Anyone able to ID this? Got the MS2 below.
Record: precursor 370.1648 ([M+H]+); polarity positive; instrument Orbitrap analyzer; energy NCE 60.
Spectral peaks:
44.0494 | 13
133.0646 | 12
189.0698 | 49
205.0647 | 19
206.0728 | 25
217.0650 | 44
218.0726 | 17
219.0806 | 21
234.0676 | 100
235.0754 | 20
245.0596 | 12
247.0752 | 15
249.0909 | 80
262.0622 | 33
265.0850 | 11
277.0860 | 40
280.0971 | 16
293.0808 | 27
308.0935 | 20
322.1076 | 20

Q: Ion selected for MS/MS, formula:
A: C21H24NO5+
Q: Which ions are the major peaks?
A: 277.0860 C18H13O3+; 262.0622 C17H10O3+; 249.0909 C17H13O2+; 234.0676 C16H10O2+; 217.0650 C16H9O+
Q: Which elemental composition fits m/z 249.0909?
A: C17H13O2+
Q: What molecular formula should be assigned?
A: C21H23NO5
Q: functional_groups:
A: phenol, methoxy, tertiary amine, benzene ring
Q: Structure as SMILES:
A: COc1cc2c(cc1O)C1(OC)Cc3ccc4c(c3C1N(C)CC2)OCO4
Q: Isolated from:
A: Fumaria rostellata
